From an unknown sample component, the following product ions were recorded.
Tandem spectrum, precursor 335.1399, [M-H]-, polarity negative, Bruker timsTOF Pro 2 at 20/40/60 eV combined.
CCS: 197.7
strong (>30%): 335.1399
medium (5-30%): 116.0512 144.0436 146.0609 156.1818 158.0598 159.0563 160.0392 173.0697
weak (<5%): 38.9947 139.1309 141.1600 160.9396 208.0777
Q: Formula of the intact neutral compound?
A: C20H20N2O3
Q: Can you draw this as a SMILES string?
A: COc1cccc(C2CC(O)CN2C(=O)c2cccc3cc[nH]c23)c1
